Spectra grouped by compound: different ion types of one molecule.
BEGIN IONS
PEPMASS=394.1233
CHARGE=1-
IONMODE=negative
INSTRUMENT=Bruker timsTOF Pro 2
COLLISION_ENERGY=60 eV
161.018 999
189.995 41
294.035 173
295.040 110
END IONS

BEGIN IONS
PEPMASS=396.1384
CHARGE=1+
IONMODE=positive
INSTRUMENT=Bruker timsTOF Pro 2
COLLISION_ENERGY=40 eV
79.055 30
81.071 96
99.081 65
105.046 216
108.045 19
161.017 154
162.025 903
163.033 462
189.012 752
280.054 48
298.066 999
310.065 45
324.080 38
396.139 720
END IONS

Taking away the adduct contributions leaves 395.1306 from 394.1233 as [M-H]-; 395.1311 from 396.1384 as [M+H]+.
Question: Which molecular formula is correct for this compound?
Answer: C21H21N3O3S
Question: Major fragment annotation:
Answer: from the [M-H]- precursor, 294.035 C15H8N3O2S-, 161.018 C8H5N2S-
Question: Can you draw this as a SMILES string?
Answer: O=C(Nc1ccc(OCC2CCOCC2)cc1)c1cnc(-c2ccncc2)s1
